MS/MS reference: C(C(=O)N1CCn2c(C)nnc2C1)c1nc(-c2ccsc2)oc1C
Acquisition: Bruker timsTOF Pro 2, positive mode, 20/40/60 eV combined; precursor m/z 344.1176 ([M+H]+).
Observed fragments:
344.118;999(C16H18N5O2S+) 139.098;508(C6H11N4+) 110.006;304 178.033;299(C9H8NOS+) 96.056;131(C4H6N3+) 110.990;94 206.028;77(C10H8NO2S+)
